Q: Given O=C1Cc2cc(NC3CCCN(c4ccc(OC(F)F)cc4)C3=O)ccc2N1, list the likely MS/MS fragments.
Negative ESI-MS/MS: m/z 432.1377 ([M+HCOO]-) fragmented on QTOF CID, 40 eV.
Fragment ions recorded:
- large [above 30% of base peak]: 146.049
- medium [5-30%]: 145.041 / 147.057 / 184.058 / 186.044 / 240.085 / 386.132
- small [below 5%]: 187.090 / 358.139
